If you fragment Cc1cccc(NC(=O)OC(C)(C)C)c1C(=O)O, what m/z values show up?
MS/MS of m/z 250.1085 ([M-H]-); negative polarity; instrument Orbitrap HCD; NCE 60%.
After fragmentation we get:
strong (>30%): 41.998
medium (5-30%): 57.034 132.045 73.065
